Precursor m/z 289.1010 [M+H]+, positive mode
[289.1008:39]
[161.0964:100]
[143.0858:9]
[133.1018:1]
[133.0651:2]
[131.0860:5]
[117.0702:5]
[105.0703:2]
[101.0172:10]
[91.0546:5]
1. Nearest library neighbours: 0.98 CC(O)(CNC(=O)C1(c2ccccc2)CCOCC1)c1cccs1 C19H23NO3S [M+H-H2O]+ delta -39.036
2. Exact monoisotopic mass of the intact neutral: 288.0932
3. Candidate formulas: C7H18ClFN6OS (+0.7 ppm), C15H16N2O2S (+1.6 ppm), C10H17ClN6S (+4.6 ppm), C12H18Cl2N4 (+10.0 ppm); 44 CHNOPSFCl formulas within 10 ppm
4. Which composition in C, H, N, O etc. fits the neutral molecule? C15H16N2O2S
5. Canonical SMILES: O=C(Nc1nccs1)C1(c2ccccc2)CCOCC1
6. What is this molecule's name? 4-phenyl-N-(1,3-thiazol-2-yl)oxane-4-carboxamide
7. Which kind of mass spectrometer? Bruker timsTOF Pro 2
8. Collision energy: 20 eV
9. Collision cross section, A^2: 165.9
